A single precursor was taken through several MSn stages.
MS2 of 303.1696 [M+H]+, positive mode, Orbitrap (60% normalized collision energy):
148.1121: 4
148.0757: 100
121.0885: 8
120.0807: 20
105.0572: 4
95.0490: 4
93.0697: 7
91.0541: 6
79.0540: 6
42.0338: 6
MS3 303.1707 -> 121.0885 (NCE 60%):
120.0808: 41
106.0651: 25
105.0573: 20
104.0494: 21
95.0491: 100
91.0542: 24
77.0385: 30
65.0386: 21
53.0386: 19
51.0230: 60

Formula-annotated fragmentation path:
C17H23N2O3+ -(C9H12NO3)-> C8H11N+
1. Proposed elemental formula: C17H22N2O3
2. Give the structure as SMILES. c1cc(N(C)C)ccc1C(=O)C(C)C=C(C)C=CC(=O)NO
3. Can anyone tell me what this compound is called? trichostatin A
